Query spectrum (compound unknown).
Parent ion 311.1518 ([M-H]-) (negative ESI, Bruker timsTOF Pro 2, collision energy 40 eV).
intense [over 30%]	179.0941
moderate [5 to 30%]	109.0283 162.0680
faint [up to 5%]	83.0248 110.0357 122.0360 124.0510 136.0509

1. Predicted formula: C17H20N4O2
2. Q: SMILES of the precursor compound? Cc1ccc(CC(=O)NC2CCN(c3ncc[nH]c3=O)C2)cc1
